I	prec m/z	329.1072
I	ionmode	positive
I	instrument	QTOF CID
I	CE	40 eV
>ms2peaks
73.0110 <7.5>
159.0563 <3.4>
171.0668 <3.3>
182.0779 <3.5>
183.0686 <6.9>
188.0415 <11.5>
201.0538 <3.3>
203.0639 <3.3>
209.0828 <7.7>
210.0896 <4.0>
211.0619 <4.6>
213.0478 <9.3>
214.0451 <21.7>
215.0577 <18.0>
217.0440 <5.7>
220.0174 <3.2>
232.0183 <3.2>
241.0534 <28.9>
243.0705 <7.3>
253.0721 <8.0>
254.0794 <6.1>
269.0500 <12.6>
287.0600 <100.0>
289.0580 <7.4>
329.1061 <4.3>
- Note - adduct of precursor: [M+H]+
- Give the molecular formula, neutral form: C16H16N4O2S
- Suggested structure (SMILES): CC(C)n1ncc2c(C(=O)O)cc(C=Cc3ncc(C)s3)nc21
